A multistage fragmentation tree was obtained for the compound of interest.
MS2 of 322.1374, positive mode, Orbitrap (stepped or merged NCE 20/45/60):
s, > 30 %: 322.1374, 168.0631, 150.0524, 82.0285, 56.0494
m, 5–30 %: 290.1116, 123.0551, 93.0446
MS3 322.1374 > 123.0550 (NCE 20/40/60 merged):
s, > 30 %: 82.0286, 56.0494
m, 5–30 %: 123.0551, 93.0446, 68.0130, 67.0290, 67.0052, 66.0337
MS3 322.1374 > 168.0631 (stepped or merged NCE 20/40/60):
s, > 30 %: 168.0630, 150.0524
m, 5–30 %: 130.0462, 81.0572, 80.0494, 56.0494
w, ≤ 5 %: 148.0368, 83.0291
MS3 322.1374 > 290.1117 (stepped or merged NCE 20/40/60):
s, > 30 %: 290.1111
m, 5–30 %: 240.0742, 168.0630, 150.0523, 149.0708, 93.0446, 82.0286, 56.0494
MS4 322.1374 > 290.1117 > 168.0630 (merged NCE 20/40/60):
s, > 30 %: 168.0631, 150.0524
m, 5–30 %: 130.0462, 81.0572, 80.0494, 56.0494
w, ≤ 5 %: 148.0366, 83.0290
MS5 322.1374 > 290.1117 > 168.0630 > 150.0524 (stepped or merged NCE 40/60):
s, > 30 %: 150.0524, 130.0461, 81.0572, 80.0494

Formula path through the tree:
C13H19F3N3O3+ -(C7H12F3NO2)-> C6H7N2O+
C13H19F3N3O3+ -(C7H10N2O2)-> C6H9F3NO+
C13H19F3N3O3+ -(CH4O)-> C12H15F3N3O2+ -(C6H6N2O)-> C6H9F3NO+ -(H2O)-> C6H7F3N+
adduct	[M+H]+
formula	C13H18F3N3O3
smiles	COCc1nc(OC)cc(N2CCC(O)(C(F)(F)F)CC2)n1
